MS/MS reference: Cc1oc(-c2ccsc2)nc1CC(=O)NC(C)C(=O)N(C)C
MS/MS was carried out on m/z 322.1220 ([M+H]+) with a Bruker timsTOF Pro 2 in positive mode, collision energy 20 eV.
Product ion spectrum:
[322.123]=3 C15H20N3O3S+
[277.065]=33 C13H13N2O3S+
[249.070]=100 C12H13N2O2S+
[206.028]=16 C10H8NO2S+
[178.033]=3 C9H8NOS+
CCS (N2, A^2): 172.4
